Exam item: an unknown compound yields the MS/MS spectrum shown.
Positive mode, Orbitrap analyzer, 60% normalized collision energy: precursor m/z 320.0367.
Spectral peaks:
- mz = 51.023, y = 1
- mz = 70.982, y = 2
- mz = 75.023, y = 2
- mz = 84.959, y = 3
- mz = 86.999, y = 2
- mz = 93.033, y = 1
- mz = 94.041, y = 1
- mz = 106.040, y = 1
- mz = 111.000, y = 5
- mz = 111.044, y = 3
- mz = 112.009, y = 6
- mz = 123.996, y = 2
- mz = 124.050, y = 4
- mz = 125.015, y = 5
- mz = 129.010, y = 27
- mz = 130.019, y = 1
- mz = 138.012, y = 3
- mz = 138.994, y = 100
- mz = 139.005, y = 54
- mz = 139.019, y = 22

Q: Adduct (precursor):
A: [M+H]+
Q: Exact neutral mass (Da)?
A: 319.0295
Q: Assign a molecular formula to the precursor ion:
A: C13H11ClN5OS+
Q: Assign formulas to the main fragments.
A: 138.994 C7H4ClO+; 125.015 C7H6Cl+; 111.000 C6H4Cl+
Q: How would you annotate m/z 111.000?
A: C6H4Cl+
Q: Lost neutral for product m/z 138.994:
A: C6H7N5S
Q: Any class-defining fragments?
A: 125.015 = chlorobenzyl
Q: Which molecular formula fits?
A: C13H10ClN5OS
Q: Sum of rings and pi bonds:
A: 11
Q: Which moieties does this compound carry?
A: ketone, thioether, benzene ring, pyrimidine, aryl chloride
Q: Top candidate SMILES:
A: Cn1nnc2c(SCC(=O)c3ccc(Cl)cc3)ncnc21
